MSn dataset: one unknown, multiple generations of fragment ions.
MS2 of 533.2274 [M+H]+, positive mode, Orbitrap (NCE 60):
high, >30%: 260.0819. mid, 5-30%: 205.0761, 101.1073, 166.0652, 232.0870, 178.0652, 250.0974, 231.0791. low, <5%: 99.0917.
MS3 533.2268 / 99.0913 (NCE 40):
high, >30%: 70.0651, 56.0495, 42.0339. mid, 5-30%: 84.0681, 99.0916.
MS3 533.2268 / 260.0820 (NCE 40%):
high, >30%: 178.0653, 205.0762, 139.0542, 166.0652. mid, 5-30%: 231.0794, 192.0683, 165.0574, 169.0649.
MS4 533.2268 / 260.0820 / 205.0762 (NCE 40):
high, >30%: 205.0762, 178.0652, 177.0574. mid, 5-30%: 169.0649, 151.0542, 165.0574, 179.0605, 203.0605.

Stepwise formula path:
C29H28F3N6O+, minus C24H17F3N4O gives C5H11N2+
C29H28F3N6O+, minus C13H18F3N3 gives C16H10N3O+, minus C2HNO gives C14H9N2+
Suggest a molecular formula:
C29H27F3N6O
Can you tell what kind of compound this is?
Benzenoids > Benzene and substituted derivatives > Anilides
Report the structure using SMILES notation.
Cc1ccc(C(=O)Nc2ccc(CN3CCN(C)CC3)c(C(F)(F)F)c2)cc1C#Cc1cnc2ccnn2c1
